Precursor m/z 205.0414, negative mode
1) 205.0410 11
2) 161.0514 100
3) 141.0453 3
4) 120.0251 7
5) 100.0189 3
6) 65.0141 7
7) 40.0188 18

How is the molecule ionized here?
[M-H]-
Neutral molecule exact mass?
206.0492
Candidate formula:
C10H7FN2O2
Which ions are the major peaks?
161.0514 C9H6FN2-; 65.0141 C3HN2-
Tentative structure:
c1cc(F)ccc1-c1cc(C(=O)O)[nH]n1
Instrument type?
Orbitrap ID-X
Which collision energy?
merged NCE 15/20/60
